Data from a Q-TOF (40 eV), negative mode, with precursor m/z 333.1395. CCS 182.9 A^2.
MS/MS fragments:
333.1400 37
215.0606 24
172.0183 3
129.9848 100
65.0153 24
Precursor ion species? [M-H]-. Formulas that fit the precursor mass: C16H19F5N2 (-0.2 ppm), C16H22N4O2S (+1.3 ppm), C15H26O6S (+5.3 ppm), C11H20F2N8S (-9.6 ppm); 53 CHNOPSFCl formulas within 10 ppm. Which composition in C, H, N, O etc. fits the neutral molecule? C16H22N4O2S. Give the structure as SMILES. c1(CN2CCN(S(=O)(=O)c3cc[nH]n3)CC2)cccc(C)c1C. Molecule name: 1-[(2,3-dimethylphenyl)methyl]-4-(1H-pyrazole-3-sulfonyl)piperazine.
